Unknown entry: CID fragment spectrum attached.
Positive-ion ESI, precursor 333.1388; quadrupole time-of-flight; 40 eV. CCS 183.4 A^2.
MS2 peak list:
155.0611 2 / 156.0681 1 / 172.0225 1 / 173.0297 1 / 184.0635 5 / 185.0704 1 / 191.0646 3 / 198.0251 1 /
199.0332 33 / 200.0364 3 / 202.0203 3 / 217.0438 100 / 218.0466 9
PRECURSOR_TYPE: [M+H]+
Give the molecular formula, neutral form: C16H20N4O2S
Substructures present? amide; urea; pyridine; thiophene
SMILES: Cc1ccc(-c2ncccc2NC(=O)NC(C)C(=O)N(C)C)s1
Compound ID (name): (2S)-N,N-dimethyl-2-({[2-(5-methylthiophen-2-yl)pyridin-3-yl]carbamoyl}amino)propanamide
